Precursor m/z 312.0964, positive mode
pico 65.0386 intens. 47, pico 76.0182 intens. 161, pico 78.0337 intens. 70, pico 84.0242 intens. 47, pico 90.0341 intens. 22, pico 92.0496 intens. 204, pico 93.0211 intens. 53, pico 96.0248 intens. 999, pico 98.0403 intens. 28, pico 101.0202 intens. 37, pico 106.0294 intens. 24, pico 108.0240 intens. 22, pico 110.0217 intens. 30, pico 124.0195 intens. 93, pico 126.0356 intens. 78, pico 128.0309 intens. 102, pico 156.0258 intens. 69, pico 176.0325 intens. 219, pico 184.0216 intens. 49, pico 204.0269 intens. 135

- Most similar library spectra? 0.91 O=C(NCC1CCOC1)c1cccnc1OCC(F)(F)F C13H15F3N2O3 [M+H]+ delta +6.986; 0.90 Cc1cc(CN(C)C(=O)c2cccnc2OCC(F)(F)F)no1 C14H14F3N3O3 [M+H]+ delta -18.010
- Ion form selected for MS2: [M+H]+
- Candidate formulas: C8H18Cl2F3N5 (0.0 ppm), C14H12F3N3O2 (+3.1 ppm), C10H18ClF4NO3 (-6.5 ppm), C9H10F5N7 (-8.6 ppm), C7H17F4N5S2 (+9.6 ppm); 51 CHNOPSFCl formulas within 10 ppm
- Based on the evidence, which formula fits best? C14H12F3N3O2
- Elemental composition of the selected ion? C14H13F3N3O2+
- Fragment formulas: 204.0269 C8H5F3NO2+, 176.0325 C7H5F3NO+, 156.0258 C7H4F2NO+, 128.0309 C6H4F2N+, 93.0211 C5H3NO+, 92.0496 C6H6N+, 78.0337 C5H4N+, 76.0182 C5H2N+
- Which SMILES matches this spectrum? FC(F)(F)COc1ncccc1C(=O)Nc1cc(C)ccn1
- Which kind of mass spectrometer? Bruker timsTOF Pro 2
- Which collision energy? 60 eV
- Collision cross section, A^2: 161.1
